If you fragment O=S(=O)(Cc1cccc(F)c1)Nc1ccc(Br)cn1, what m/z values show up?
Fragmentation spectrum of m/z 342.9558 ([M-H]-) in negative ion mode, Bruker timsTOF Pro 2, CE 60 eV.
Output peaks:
ProductMz	Relative intensity %	assignment
168.9407	8	C5H2BrN2-
142.9366	2
90.0230	7
78.9189	100	Br-
75.0246	5	C6H3-
